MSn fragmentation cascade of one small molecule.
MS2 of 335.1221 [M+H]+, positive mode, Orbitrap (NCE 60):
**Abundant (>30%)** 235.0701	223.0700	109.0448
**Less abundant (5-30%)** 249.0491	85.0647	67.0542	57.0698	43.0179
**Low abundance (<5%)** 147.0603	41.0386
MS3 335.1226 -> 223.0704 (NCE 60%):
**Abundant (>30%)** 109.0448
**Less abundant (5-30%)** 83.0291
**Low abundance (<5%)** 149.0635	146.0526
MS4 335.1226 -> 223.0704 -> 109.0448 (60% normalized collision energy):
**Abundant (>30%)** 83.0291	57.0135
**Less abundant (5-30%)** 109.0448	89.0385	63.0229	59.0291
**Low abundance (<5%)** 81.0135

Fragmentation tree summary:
C17H20FN2O2S+ -(C6H8O2)-> C11H12FN2S+ -(C4H6N2S)-> C7H6F+
FORMULA	C17H19FN2O2S
SMILES	c1(Cc2sc(NC(=O)C3CCCOC3)nc2C)ccc(F)cc1
